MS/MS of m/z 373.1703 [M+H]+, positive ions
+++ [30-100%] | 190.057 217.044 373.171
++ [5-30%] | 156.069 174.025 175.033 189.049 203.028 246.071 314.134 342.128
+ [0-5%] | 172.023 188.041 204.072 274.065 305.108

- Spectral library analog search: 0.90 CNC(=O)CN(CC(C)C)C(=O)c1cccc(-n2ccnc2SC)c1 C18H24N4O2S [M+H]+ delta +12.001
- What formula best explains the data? C19H24N4O2S
- Functional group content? amide, thioether, benzene ring, imidazole
- Identify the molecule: N-methyl-2-[N-(3-methylbut-3-en-1-yl)-1-{3-[2-(methylsulfanyl)-1H-imidazol-1-yl]phenyl}formamido]acetamide
- Structural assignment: C=C(C)CCN(CC(=O)NC)C(=O)c1cccc(-n2ccnc2SC)c1
- MS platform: Bruker timsTOF Pro 2
- Collision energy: stepped 20/40/60 eV
- CCS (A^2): 193.8
